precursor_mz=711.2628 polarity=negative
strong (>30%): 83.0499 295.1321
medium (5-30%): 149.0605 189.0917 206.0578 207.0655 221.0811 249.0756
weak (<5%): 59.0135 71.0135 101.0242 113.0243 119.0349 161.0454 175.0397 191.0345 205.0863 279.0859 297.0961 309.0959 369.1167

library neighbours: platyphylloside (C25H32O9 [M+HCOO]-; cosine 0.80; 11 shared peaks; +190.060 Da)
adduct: [M+HCOO]-
formula: C36H42O12
fragments: 295.1321 C19H19O3-, 207.0655 C11H11O4-, 83.0499 C5H7O-
class: Linear diarylheptanoids
groups: ester, ketone, phenol, alcohol, methoxy, glycoside, benzene ring
smiles: C(Cc1ccc(O)cc1)C(CC(=O)CCc1ccc(O)cc1)OC1OC(COC(=O)C=Cc2ccc(OC)c(OC)c2)C(O)C(O)C1O
instrument: Orbitrap ID-X
collision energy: stepped or merged NCE 15/20/60
